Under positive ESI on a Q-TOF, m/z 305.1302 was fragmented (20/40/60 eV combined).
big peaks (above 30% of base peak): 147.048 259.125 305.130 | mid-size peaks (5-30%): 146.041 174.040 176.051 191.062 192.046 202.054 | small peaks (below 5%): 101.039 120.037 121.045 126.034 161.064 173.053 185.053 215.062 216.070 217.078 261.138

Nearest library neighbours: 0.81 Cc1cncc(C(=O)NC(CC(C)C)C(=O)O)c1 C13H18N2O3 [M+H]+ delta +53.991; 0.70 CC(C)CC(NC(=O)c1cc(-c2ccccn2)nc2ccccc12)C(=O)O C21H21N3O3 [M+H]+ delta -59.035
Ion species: [M+H]+
Assigned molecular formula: C16H17FN2O3
Note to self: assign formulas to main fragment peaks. 259.125 C15H16FN2O+; 202.054 C11H7FN2O+; 176.051 C10H7FNO+; 147.048 C9H6FN+; 146.041 C9H5FN+
In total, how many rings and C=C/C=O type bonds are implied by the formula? 9
Q: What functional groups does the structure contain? carboxylic acid; amide; benzene ring; pyridine; aryl fluoride
Structure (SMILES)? CC(C)CC(NC(=O)c1ccc(F)c2ccncc12)C(=O)O
